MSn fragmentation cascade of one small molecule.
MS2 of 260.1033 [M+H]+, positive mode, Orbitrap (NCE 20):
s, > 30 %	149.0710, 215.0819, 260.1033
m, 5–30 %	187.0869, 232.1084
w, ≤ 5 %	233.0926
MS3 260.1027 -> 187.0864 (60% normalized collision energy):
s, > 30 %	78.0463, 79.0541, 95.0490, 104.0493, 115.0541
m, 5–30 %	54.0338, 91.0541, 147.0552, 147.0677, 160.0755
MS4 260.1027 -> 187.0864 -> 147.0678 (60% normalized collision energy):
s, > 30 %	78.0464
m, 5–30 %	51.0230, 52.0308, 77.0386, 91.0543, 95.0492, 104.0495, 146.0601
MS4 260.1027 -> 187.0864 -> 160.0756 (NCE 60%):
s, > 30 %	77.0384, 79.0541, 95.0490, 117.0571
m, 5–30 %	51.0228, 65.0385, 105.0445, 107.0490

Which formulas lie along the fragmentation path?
C13H14N3O3+ -(C2H3NO2)-> C11H11N2O+ -(C2H2N)-> C9H9NO+
C13H14N3O3+ -(C2H3NO2)-> C11H11N2O+ -(CHN)-> C10H10NO+
1. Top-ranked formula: C13H13N3O3
2. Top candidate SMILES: Cc1ccc2oc(NC3CCC(=O)NC3=O)nc2c1
